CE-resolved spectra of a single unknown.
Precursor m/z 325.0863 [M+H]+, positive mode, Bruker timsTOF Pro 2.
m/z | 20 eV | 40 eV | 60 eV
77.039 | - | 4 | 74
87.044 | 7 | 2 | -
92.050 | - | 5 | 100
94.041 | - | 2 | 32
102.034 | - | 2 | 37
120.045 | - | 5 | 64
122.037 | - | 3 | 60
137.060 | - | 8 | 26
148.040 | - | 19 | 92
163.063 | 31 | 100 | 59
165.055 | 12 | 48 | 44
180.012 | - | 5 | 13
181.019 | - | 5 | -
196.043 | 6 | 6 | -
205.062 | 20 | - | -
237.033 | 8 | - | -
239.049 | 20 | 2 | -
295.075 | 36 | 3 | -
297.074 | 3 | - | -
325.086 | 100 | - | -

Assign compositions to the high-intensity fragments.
295.075 C13H15N2O4S+, 239.049 C10H11N2O3S+, 205.062 C10H9N2O3+, 137.060 C8H9O2+, 122.037 C7H6O2+, 94.041 C6H6O+, 77.039 C6H5+
Elemental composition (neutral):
C14H16N2O5S
What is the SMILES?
COc1ccc(-c2nnc(SCC3COCO3)o2)cc1OC
